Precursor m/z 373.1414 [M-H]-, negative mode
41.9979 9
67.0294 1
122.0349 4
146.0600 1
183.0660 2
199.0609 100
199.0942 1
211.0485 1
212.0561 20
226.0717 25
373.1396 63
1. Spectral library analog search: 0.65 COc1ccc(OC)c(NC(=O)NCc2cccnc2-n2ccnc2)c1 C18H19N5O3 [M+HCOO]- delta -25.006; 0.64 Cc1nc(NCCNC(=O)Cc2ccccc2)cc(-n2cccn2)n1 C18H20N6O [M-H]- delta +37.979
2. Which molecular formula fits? C20H18N6O2
3. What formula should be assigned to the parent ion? C20H17N6O2-
4. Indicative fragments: 41.9979 = cyanate
5. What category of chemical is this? Benzenoids > Benzene and substituted derivatives > Anilides
6. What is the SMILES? Cc1ccc(C)c(NC(=O)Cn2cnc(-c3noc(-c4ccncc4)n3)c2)c1
7. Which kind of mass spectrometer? Orbitrap ID-X
8. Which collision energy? NCE 20
